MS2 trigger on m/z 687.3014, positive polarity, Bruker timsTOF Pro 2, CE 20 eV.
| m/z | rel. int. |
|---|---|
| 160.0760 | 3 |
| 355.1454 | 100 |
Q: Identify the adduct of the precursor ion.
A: [2M+Na]+
Q: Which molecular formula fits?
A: C18H24N2O2S
Q: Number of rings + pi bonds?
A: 8
Q: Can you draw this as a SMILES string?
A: O=S(=O)(CCCC1CCCC1)Cc1ccn(-c2ccccc2)n1
